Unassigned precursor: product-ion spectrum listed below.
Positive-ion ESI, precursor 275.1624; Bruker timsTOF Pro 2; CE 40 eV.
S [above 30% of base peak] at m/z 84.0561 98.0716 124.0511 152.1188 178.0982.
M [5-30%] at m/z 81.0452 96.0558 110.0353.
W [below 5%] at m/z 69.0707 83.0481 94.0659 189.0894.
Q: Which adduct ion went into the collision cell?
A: [M+H]+
Q: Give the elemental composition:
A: C13H18N6O
Q: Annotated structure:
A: Cn1ccc(NC(=O)Nc2cc(C3CCCC3)[nH]n2)n1
